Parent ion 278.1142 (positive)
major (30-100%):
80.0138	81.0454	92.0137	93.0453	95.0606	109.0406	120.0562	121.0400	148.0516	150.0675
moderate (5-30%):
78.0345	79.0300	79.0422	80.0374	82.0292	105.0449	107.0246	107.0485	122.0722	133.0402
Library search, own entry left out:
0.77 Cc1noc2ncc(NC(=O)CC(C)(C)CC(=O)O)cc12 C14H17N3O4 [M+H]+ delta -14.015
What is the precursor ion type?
[M+H]+
Which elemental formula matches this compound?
C13H15N3O4
Which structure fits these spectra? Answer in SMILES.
Cc1noc2ncc(NC(=O)CC(C)CC(=O)O)cc12
What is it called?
3-methyl-4-({3-methyl-[1,2]oxazolo[5,4-b]pyridin-5-yl}carbamoyl)butanoic acid
Instrument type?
Bruker timsTOF Pro 2
Which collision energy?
60 eV
Collision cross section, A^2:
164.8
